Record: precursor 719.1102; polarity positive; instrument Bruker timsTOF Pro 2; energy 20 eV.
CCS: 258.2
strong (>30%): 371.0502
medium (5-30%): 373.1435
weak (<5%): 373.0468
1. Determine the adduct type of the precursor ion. [2M+Na]+
2. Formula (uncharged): C16H16N2O3S2
